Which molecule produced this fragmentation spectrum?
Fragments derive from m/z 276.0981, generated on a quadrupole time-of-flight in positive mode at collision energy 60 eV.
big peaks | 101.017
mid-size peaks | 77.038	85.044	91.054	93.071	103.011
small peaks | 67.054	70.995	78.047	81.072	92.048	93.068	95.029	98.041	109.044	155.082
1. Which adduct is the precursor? [M+H]+
2. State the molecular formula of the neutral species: C11H15F2N3OS
3. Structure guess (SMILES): C1CC(CNC(=O)c2snnc2C)CCC1(F)F
